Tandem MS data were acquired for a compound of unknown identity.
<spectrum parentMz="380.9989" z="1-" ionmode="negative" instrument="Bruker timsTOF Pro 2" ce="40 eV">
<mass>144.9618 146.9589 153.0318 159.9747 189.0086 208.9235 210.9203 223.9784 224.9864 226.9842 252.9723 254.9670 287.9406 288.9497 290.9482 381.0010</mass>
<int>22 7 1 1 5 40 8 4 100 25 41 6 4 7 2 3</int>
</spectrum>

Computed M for [M-H]-: 380.9989 + 1.0073 = 382.0062
The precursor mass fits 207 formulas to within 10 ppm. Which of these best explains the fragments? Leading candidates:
C12H15ClN2O6S2 +0.4 ppm, 100%
C11H15N2O7PS2 +0.9 ppm, 100%
C15H12Cl2N4O2S +1.0 ppm, 100%
C14H12ClN4O3PS +1.4 ppm, 100%
Fragments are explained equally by C15H12Cl2N4O2S and C12H15ClN2O6S2; identified formula C15H12Cl2N4O2S (+1.0 ppm, RDBE 11).
The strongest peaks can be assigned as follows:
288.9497 C9H5Cl2N3O2S-, loss of C6H6N
287.9406 C9H4Cl2N3O2S-, loss of C6H7N
208.9235 C6H3Cl2O2S-, loss of C9H8N4
144.9618 C6H3Cl2-, loss of C9H8N4O2S
Observed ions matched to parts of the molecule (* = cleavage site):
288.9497 *n1ccc(NS(=O)(=O)c2cc(Cl)cc(Cl)c2)n1
287.9406 *n1ccc(NS(=O)(=O)c2cc(Cl)cc(Cl)c2)n1
208.9235 *S(=O)(=O)c1cc(Cl)cc(Cl)c1
144.9618 *c1cc(Cl)cc(Cl)c1
Candidate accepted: O=S(=O)(Nc1ccn(Cc2ccccn2)n1)c1cc(Cl)cc(Cl)c1, C15H12Cl2N4O2S.
